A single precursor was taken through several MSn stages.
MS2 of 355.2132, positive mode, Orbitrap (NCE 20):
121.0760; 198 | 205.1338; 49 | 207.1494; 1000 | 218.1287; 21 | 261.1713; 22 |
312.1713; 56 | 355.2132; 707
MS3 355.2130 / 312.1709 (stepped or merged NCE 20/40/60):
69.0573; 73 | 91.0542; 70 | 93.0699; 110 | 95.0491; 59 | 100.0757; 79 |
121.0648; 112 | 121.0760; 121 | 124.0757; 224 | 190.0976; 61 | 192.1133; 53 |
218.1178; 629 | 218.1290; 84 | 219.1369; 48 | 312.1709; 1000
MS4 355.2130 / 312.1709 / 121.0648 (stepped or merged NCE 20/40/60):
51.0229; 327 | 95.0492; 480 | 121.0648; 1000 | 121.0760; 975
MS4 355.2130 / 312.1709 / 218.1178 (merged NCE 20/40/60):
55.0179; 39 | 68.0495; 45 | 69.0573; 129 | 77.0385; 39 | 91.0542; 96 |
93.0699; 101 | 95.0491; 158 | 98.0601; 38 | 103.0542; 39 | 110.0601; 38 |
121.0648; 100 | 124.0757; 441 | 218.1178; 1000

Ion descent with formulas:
C20H27N4O2+, minus C2H5N gives C18H22N3O2+, minus C10H13N3O gives C8H9O+
C20H27N4O2+, minus C2H5N gives C18H22N3O2+, minus C5H6N2 gives C13H16NO2+
Question: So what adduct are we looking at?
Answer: [M+H]+
Question: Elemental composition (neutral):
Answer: C20H26N4O2
Question: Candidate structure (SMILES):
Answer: O=C(C1CCc2[nH]ncc2C1)N1CCN(CCOc2ccccc2)CC1
